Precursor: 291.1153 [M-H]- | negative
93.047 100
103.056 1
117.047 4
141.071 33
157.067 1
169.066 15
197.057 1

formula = C18H16N2O2
fragments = 169.066 C12H9O-; 141.071 C11H9-; 117.047 C7H5N2-; 93.047 C5H5N2-
smiles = O=C(Cc1coc2cc3c(cc12)CCC3)Nc1cccnc1
name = 2-{5H,6H,7H-indeno[5,6-b]furan-3-yl}-N-(pyridin-3-yl)acetamide
instrument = Bruker timsTOF Pro 2
collision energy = 60 eV
ccs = 176.4
